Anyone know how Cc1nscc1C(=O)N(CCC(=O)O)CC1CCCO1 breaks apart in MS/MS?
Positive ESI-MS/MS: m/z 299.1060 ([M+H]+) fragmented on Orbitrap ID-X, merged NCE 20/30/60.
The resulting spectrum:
299.1063: 0.30
281.0959: 0.06
239.0851: 0.11
156.1018: 0.04
126.0005: 1.00
114.0912: 0.36
111.0804: 0.04
96.0805: 0.03
84.9739: 0.17
70.0648: 0.07
67.0540: 0.03
56.9791: 0.17
